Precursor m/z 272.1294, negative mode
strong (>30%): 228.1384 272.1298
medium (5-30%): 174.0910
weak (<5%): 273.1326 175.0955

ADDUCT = [M-H]-
CANDIDATE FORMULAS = C16H19NO3 (+0.7 ppm), C11H20ClN5O (+3.8 ppm), C9H16FN7O2 (+6.3 ppm); 14 CHNOPSFCl formulas within 10 ppm
FORMULA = C16H19NO3
FRAGMENTS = 228.1384 C15H18NO-; 174.0910 C11H12NO-
SMILES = O=C(O)C1CCN(C(=O)c2ccc3c(c2)CCCC3)C1
NAME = 1-(5,6,7,8-tetrahydronaphthalene-2-carbonyl)pyrrolidine-3-carboxylic acid
INSTRUMENT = Bruker timsTOF Pro 2
COLLISION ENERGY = 20 eV
